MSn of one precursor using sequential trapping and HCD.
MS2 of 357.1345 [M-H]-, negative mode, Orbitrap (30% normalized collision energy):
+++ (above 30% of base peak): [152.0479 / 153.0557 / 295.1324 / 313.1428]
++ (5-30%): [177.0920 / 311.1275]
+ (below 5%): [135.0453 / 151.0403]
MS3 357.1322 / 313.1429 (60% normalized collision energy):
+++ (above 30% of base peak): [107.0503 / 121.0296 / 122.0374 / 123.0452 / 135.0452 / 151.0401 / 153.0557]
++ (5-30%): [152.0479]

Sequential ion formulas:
C20H21O6-, minus CO2 gives C19H21O4-
Formula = C20H22O6
Class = Benzenoids > Benzene and substituted derivatives > Diphenylethers
Smiles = CC(C)=CCc1ccc(Oc2c(O)cc(C)cc2CO)c(C(=O)O)c1O
Name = 2-Hydroxy-6-[2-hydroxy-6-(hydroxymethyl)-4-methyl-phenoxy]-3-(3-methylbut-2-enyl)benzoic acid
